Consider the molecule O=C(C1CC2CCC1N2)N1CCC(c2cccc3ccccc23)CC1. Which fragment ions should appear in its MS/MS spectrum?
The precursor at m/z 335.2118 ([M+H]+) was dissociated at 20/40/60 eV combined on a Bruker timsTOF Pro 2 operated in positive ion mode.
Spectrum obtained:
strong (>30%): 80.0501 [C5H6N+] 124.0761 [C7H10NO+] 335.2129 [C22H27N2O+]
medium (5-30%): 81.0706 [C6H9+] 96.0815 [C6H10N+] 212.1439 [C15H18N+]
weak (<5%): 68.0502 [C4H6N+] 79.0549 [C6H7+] 82.0680 84.0814 [C5H10N+]
CCS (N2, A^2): 193.1
